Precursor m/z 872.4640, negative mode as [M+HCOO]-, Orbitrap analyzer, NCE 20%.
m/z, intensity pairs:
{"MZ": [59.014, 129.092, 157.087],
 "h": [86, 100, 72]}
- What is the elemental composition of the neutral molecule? C42H69NO15
- Which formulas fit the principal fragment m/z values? 157.087 C8H13O3-, 129.092 C7H13O2-, 59.014 C2H3O2-
- Is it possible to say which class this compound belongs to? Carbohydrates and carbohydrate conjugates
- Library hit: josamycin
- What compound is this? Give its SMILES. COC1C(OC(C)=O)CC(=O)OC(C)CC=CC=CC(O)C(C)CC(CC=O)C1OC1OC(C)C(OC2CC(C)(O)C(OC(=O)CC(C)C)C(C)O2)C(N(C)C)C1O
